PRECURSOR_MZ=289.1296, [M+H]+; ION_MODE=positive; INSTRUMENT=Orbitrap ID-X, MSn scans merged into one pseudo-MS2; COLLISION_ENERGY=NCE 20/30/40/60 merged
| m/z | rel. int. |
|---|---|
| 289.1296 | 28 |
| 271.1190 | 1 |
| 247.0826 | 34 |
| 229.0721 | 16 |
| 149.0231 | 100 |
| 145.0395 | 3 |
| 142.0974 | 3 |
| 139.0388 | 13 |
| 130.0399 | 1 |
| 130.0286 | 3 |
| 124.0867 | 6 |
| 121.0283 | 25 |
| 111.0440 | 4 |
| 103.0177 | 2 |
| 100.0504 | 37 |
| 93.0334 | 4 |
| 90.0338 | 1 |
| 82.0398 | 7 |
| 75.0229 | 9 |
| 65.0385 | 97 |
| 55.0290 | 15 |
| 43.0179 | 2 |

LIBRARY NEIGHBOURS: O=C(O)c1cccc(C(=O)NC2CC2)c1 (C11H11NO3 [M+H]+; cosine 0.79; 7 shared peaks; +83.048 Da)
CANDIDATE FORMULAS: C14H16N4O3 (+0.3 ppm), C14H24O2S2 (+1.9 ppm), C10H20F3N2O2P (+3.0 ppm), C8H22Cl2N6O (-3.1 ppm), C11H17FN4O4 (-3.7 ppm); 15 CHNOPSFCl formulas within 5 ppm
FORMULA: C14H16N4O3
PRECURSOR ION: C14H17N4O3+
NEUTRAL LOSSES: C3H6 (propene) to 247.0826
SMILES: CC(C)n1ncnc1CNC(=O)c1cccc(C(=O)O)c1
